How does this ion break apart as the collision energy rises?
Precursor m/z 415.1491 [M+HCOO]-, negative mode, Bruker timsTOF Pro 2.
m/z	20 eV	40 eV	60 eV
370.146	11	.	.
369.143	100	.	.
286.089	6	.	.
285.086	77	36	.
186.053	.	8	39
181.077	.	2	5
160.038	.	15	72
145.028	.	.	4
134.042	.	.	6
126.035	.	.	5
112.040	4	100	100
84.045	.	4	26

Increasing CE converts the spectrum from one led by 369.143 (C18H20F3N2O3-) to one led by 112.040 (C5H6NO2-).
Q: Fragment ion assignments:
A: 369.143 C18H20F3N2O3-; 285.086 C13H12F3N2O2-; 186.053 C9H7F3N-; 160.038 C7H5F3N-; 112.040 C5H6NO2-; 84.045 C4H6NO-
Q: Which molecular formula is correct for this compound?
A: C18H21F3N2O3
Q: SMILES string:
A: O=C(CC1(O)CCCC1)NC1CCN(c2ccccc2C(F)(F)F)C1=O
